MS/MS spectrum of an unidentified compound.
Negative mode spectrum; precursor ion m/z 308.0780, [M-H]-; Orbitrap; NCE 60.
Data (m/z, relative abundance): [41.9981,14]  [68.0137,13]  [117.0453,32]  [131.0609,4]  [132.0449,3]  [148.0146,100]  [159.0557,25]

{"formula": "C15H11N5O3", "smiles": "NC(=O)c1nccnc1C(=O)Nc1cccc(-c2ncco2)c1"}
